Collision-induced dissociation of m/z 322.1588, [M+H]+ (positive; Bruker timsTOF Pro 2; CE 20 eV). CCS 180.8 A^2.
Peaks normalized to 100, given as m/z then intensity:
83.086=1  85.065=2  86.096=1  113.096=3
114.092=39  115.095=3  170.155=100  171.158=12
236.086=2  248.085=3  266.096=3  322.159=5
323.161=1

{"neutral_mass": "321.1511", "precursor_ion": "C16H24N3O2S+", "fragments": "248.085 C12H14N3OS+, 170.155 C10H20NO+, 114.092 C6H12NO+, 113.096 C7H13O+", "formula": "C16H23N3O2S", "rdbe": "7", "groups": "tertiary amine, thiophene", "smiles": "CCN(Cc1nc(-c2ccsc2)no1)C1CCOC(C)(C)C1", "name": "N-ethyl-2,2-dimethyl-N-{[3-(thiophen-3-yl)-1,2,4-oxadiazol-5-yl]methyl}oxan-4-amine"}
